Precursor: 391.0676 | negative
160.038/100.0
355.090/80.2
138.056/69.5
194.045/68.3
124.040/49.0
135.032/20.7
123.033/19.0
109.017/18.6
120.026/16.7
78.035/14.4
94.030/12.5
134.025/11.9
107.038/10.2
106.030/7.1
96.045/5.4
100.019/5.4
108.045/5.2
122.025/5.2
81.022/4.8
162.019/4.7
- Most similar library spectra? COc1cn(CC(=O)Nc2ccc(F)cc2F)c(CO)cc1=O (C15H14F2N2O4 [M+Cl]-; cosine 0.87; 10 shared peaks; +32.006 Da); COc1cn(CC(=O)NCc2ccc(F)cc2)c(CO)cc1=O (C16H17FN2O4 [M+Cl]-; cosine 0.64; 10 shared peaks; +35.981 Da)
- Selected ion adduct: [M+Cl]-
- Proposed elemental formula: C16H15F3N2O4
- Give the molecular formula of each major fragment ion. 355.090 C16H14F3N2O4-, 160.038 C7H5F3N-, 138.056 C7H8NO2-
- In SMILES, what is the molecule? COc1cn(CC(=O)Nc2cccc(C(F)(F)F)c2)c(CO)cc1=O
- Instrument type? Orbitrap ID-X, MSn scans merged into one pseudo-MS2
- Which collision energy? merged NCE 15/20/40/60
